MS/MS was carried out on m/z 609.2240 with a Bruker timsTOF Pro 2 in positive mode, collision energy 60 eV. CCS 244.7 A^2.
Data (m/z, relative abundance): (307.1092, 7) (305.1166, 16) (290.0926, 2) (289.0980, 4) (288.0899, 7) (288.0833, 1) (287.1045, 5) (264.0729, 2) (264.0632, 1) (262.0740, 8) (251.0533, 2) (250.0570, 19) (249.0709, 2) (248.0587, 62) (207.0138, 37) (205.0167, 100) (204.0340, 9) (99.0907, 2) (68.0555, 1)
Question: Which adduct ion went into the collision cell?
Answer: [2M+H]+
Question: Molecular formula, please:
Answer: C15H17ClN4O
Question: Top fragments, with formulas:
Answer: 305.1166 C15H18ClN4O+; 288.0899 C15H15ClN3O+; 262.0740 C13H13ClN3O+; 248.0587 C12H11ClN3O+; 205.0167 C10H6ClN2O+
Question: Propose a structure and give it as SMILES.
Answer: CC1CNCCN1C(=O)c1ccn(-c2ccccc2Cl)n1
